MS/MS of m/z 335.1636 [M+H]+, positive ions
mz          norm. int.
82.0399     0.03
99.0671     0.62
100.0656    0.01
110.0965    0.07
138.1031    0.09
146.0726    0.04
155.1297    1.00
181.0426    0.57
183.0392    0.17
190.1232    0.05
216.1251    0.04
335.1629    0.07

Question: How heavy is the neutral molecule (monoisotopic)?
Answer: 334.1560
Question: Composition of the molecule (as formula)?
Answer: C17H23ClN4O
Question: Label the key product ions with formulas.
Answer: 181.0426 C10H10ClO+, 155.1297 C7H15N4+, 138.1031 C7H12N3+, 99.0671 C3H7N4+
Question: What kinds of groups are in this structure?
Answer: secondary amine, benzene ring, aryl chloride
Question: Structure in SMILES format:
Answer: CC(C)(C)n1cc(CNC2CCCOc3c(Cl)cccc32)nn1
Question: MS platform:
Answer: Bruker timsTOF Pro 2
Question: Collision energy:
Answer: 20 eV
Question: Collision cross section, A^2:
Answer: 181.3
